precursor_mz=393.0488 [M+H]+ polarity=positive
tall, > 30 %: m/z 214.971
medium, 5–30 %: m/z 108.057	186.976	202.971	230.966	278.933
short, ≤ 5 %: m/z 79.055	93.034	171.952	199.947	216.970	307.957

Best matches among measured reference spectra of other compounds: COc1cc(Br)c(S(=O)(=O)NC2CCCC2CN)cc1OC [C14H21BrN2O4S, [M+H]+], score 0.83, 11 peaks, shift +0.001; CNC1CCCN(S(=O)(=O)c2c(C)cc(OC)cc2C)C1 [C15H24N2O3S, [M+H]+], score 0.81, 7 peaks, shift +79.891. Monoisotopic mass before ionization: 392.0405. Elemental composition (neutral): C14H21BrN2O4S. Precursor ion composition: C14H22BrN2O4S+. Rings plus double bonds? 5. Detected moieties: methoxy, primary amine, sulfonamide, benzene ring, piperidine, aryl bromide. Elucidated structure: COc1cc(Br)c(S(=O)(=O)N2CCC(N)CC2C)cc1OC. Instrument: Bruker timsTOF Pro 2. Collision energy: 40 eV. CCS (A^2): 181.1.
